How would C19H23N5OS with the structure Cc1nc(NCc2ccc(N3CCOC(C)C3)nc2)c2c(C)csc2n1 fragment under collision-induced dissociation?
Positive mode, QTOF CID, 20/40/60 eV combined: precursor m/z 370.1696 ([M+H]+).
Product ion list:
92.0498 2 C6H6N+
106.0652 6
120.0810 2
132.0684 6 C8H8N2+
133.0758 4 C8H9N2+
147.0920 2 C9H11N2+
191.1186 100 C11H15N2O+
370.1701 8 C19H24N5OS+
CCS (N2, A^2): 199.2
